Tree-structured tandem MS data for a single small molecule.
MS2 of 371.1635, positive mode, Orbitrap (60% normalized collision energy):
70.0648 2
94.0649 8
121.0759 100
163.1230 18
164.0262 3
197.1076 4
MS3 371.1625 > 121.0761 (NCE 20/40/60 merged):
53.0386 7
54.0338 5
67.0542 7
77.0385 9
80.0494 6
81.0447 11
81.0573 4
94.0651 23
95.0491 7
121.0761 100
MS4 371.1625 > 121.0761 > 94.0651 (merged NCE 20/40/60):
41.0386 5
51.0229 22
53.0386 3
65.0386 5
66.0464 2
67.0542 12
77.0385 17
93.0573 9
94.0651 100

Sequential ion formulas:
C20H24ClN4O+ -(C13H15ClN2O)-> C7H9N2+ -(CHN)-> C6H8N+
Ion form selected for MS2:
[M+H]+
Molecular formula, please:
C20H23ClN4O
Proposed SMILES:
CC(C)n1cc2c(n1)C(NC(=O)Cc1c[nH]c3cccc(Cl)c13)CCC2
